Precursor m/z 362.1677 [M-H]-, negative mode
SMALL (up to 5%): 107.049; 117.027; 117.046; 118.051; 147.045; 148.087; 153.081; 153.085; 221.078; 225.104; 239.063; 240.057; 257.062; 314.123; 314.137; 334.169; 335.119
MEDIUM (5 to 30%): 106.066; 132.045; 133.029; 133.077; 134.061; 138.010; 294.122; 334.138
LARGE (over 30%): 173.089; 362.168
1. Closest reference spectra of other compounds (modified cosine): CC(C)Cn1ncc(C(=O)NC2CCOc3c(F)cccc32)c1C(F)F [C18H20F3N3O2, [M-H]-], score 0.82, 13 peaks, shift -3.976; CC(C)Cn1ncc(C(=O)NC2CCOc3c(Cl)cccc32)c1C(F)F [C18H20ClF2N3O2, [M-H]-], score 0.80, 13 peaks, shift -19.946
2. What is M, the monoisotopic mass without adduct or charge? 363.1758
3. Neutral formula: C19H23F2N3O2
4. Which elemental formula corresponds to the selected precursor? C19H22F2N3O2-
5. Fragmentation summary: 334.138 C17H18F2N3O2-; 173.089 C8H11F2N2-; 138.010 C5HFN3O-; 133.077 C8H9N2-; 132.045 C8H6NO-
6. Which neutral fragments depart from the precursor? C2H4 (ethylene) to 334.138
7. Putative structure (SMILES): Cc1cccc2c1OCCC2NC(=O)c1cnn(CC(C)C)c1C(F)F
8. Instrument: Bruker timsTOF Pro 2
9. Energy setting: stepped 20/40/60 eV
10. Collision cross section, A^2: 202.2
